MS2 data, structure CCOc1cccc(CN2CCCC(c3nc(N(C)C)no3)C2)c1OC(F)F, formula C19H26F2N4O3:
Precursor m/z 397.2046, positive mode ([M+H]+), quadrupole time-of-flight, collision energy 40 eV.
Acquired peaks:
m/z (Th)  Intensity assignment
=============================
153.0352  100       C8H6FO2+
173.0413  11        C8H7F2O2+
284.1463  10        C15H20F2NO2+
125.0402  6         C7H6FO+
312.1413  6
227.1308  6
105.0704  5         C8H9+
133.0654  4         C9H9O+
201.0730  3         C10H11F2O2+
123.0446  2
CCS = 195.9
